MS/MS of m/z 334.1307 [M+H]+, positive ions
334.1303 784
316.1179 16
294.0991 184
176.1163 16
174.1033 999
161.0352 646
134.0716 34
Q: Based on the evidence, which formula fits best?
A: C18H15N5O2
Q: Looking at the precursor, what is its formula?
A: C18H16N5O2+
Q: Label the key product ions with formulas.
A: 174.1033 C10H12N3+, 161.0352 C8H5N2O2+, 134.0716 C7H8N3+
Q: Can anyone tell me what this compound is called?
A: 5-(furan-2-yl)-N-[3-(3-methyl-1H-pyrazol-1-yl)phenyl]-1H-pyrazole-3-carboxamide
Q: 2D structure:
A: n1[nH]c(-c2ccco2)cc1C(=O)Nc1cccc(-n2ccc(C)n2)c1
Q: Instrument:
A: Bruker timsTOF Pro 2
Q: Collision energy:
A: 20 eV
Q: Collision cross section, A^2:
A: 186.2
